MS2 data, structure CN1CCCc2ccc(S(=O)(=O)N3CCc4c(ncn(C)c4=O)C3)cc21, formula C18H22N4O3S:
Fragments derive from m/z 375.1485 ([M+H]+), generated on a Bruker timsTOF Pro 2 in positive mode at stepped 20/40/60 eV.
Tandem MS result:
HIGH [30-100%]: 146.0971 [C10H12N+]	375.1492 [C18H23N4O3S+]
MID [5-30%]: 118.0662 [C8H8N+]	130.0655 [C9H8N+]	131.0736 [C9H9N+]	164.0827 [C8H10N3O+]
LOW [0-5%]: 91.0549 [C7H7+]	107.0605 [C6H7N2+]	117.0581 [C8H7N+]	137.0716 [C7H9N2O+]	144.0814 [C10H10N+]	145.0889 [C10H11N+]	311.1875
CCS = 174.9
